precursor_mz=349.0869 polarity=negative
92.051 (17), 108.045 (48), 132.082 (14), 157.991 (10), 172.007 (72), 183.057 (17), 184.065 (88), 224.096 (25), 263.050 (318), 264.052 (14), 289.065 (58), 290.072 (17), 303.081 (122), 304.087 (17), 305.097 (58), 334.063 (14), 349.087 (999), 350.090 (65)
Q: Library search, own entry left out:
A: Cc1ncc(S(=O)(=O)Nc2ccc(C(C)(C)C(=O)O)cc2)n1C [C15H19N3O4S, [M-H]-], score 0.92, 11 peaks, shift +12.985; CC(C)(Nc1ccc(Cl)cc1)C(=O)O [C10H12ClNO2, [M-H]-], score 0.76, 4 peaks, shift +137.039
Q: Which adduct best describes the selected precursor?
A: [M-H]-
Q: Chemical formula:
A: C16H18N2O5S
Q: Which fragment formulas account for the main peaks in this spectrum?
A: 305.097 C15H17N2O3S-, 303.081 C15H15N2O3S-, 289.065 C14H13N2O3S-, 263.050 C12H11N2O3S-, 172.007 C6H6NO3S-, 108.045 C6H6NO-
Q: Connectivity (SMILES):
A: COc1ccc(S(=O)(=O)Nc2ccc(C(C)(C)C(=O)O)cc2)cn1
Q: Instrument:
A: Bruker timsTOF Pro 2
Q: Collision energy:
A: stepped 20/40/60 eV
Q: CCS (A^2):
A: 184.3
